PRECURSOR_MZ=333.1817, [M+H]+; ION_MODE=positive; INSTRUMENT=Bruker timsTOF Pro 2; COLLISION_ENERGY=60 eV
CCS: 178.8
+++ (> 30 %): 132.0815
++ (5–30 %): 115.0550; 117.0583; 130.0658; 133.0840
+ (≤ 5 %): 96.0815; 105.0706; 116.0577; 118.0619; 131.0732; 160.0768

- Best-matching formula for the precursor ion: C18H25N2O4+
- Molecular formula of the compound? C18H24N2O4
- Structural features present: amide, lactam, alcohol, methoxy, benzene ring, piperidine
- 2D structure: COCC1(O)CCN(C(=O)CN2C(=O)CCc3ccccc32)CC1
